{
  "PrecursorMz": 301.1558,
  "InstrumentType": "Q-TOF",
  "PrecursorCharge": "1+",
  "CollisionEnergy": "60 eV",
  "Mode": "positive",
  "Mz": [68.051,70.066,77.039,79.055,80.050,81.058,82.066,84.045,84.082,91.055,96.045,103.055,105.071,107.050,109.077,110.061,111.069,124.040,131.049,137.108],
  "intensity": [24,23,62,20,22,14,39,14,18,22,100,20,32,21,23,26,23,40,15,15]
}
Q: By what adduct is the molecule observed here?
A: [M+H]+
Q: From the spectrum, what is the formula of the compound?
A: C17H20N2O3
Q: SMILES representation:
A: N1(C(=O)c2oc(C)nc2C)CCCC1COc1ccccc1
